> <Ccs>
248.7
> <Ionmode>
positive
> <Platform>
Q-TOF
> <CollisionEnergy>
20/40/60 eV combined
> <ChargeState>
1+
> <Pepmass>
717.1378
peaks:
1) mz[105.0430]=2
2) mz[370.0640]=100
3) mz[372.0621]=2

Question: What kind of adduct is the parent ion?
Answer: [2M+Na]+
Question: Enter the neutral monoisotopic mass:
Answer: 347.0740
Question: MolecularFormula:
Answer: C16H14FN3O3S
Question: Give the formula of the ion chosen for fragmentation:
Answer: C32H28F2N6NaO6S2+
Question: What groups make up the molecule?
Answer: ester, amide, methoxy, benzene ring, thiophene, imidazole, aryl fluoride
Question: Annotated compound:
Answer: methyl 4-fluoro-3-{[(1-methyl-1H-imidazol-2-yl)formamido]methyl}-1-benzothiophene-2-carboxylate
Question: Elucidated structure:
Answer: COC(=O)c1sc2cccc(F)c2c1CNC(=O)c1nccn1C
